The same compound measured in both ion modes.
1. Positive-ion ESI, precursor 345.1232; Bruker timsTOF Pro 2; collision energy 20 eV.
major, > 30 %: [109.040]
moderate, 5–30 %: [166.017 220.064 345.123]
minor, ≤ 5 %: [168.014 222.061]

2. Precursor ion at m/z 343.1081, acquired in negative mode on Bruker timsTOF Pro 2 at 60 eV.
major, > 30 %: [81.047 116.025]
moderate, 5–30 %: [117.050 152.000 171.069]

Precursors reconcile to 344.1159 from 345.1232 as [M+H]+, 344.1154 from 343.1081 as [M-H]-.
Question: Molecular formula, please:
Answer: C16H17ClN6O
Question: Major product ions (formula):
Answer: from the [M+H]+ precursor, 220.064 C11H11ClN3+; 166.017 C7H5ClN3+; 109.040 C5H5N2O+
Question: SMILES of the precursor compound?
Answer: c1(Cl)cc(C#N)cnc1N1CCC(NC(=O)c2cnn(C)c2)CC1
Question: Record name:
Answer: N-[1-(3-chloro-5-cyanopyridin-2-yl)piperidin-4-yl]-1-methyl-1H-pyrazole-4-carboxamide
